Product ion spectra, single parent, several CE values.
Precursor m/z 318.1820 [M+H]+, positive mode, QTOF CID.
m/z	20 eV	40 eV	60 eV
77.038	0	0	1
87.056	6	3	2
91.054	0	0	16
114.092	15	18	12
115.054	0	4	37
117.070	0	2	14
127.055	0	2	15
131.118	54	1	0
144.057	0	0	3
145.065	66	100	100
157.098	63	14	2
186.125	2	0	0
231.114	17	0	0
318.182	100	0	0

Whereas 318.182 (C17H24N3O3+) is the most intense fragment under gentle conditions, 145.065 (C10H9O+) prevails under harsh ones.
fragments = 231.114 C13H15N2O2+, 157.098 C7H13N2O2+, 145.065 C10H9O+, 131.118 C6H15N2O+, 127.055 C10H7+, 117.070 C9H9+, 115.054 C9H7+, 114.092 C6H12NO+
formula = C17H23N3O3
smiles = Cc1c(CNC(=O)NCCN2CCOCC2)oc2ccccc12
name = 3-[(3-methyl-1-benzofuran-2-yl)methyl]-1-[2-(morpholin-4-yl)ethyl]urea
